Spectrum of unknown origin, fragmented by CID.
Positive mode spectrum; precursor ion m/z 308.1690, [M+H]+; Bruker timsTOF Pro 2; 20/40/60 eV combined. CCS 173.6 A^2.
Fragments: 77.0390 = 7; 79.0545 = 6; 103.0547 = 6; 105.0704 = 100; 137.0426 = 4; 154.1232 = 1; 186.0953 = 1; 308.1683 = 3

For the [M+H]+ case the neutral comes to 308.1690 - 1.0073 = 307.1617 Da.
16 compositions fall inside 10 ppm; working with C17H25NO2S (+3.7 ppm; RDBE 6).
Reading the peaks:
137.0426 C8H9S+, loss of C9H17NO2
105.0704 C8H9+, loss of C9H17NO2S
103.0547 C8H7+, loss of C9H19NO2S
79.0545 C6H7+, loss of C11H19NO2S
77.0390 C6H5+, loss of C11H21NO2S; phenyl
Assigned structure Cc1ccccc1CS(=O)C(C)C(=O)NC1CCCCC1; molecular formula C17H25NO2S.
